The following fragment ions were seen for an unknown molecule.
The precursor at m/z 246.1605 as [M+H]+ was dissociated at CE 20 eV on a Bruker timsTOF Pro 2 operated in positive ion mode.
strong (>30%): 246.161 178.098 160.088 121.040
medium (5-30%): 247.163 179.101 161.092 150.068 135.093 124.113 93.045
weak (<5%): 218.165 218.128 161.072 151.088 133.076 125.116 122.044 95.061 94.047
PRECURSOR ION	C14H20N3O+
FORMULA	C14H19N3O
SMILES	Cc1cnc(C(=O)N(C2CCCC2)C2CC2)cn1
NAME	N-cyclopentyl-N-cyclopropyl-5-methylpyrazine-2-carboxamide
